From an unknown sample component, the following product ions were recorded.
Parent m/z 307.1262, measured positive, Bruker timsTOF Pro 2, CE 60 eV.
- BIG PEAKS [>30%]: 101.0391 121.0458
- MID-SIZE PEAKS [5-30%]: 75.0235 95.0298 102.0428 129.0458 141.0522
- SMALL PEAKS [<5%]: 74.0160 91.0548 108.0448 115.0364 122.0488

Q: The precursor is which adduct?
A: [M+H]+
Q: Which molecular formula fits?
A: C16H16F2N2O2
Q: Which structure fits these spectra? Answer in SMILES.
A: Cc1onc(C2CC2)c1C(=O)NC(C)c1ccc(F)cc1F
